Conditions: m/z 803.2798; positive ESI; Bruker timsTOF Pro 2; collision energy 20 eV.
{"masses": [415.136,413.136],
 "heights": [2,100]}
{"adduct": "[2M+Na]+", "formula": "C19H23ClN4O3", "precursor_ion": "C38H46Cl2N8NaO6+"}
